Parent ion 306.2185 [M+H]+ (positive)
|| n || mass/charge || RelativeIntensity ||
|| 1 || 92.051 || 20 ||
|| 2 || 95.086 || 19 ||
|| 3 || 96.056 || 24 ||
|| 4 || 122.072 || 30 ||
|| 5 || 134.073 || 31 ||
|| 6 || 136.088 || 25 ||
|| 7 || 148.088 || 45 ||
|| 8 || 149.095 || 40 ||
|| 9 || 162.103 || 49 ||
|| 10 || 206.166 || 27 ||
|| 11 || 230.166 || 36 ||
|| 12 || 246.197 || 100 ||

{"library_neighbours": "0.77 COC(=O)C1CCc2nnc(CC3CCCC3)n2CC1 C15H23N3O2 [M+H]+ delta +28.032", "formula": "C17H27N3O2", "precursor_ion": "C17H28N3O2+", "fragments": "246.197 C15H24N3+; 162.103 C9H12N3+; 148.088 C8H10N3+", "smiles": "C(Cc1nnc2n1CCC(C(=O)OC)CC2)C1CCCCC1", "instrument": "Bruker timsTOF Pro 2", "collision_energy": "60 eV", "ccs": "180.3"}
